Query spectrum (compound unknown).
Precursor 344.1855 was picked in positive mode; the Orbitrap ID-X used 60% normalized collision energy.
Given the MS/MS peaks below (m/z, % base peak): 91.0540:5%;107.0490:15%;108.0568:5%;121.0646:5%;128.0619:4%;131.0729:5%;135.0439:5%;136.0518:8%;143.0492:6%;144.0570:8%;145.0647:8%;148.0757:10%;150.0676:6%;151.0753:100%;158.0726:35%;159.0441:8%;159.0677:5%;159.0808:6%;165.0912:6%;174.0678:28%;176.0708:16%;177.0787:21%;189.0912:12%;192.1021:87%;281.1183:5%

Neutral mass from [M+H]+: 344.1855 - 1.0073 = 343.1782 Da.
Got 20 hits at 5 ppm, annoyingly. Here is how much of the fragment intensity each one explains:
C20H25NO4 -0.4 ppm, 99%
C13H25N7O2S -2.4 ppm, 97%
C14H26N5O3P +2.6 ppm, 97%
Record: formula C20H25NO4; mass accuracy -0.4 ppm; RDBE 9; chosen by fragment support.
Peak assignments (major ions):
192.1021 C11H14NO2+, loss of C9H12O2
177.0787 C10H11NO2+, loss of C10H15O2
176.0708 C10H10NO2+, loss of C10H16O2
174.0678 C11H10O2+, loss of C9H16NO2
158.0726 C11H10O+, loss of C9H16NO3
151.0753 C9H11O2+, loss of C11H15NO2
107.0490 C7H7O+, loss of C13H19NO3; hydroxybenzyl
Proposed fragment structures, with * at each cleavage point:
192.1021 *C1NCCc2cc(OC)c(OC)cc21
151.0753 *Cc1ccc(OC)c(OC)c1
Compound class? Benzylisoquinolines
These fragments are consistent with Tetrahydropapaverine, C20H25NO4 (COc1ccc(CC2NCCc3cc(OC)c(OC)cc32)cc1OC).
